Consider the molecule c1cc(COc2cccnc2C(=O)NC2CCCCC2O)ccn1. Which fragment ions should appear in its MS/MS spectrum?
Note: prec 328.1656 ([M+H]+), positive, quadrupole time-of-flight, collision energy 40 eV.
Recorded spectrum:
81.0700 5
92.0497 33
93.0572 15
96.0809 4
98.0967 6
122.0241 3
130.0656 5
156.0689 6
157.0766 21
158.0748 8
184.0650 13
185.0716 100
187.0874 10
212.0823 4
213.0669 18
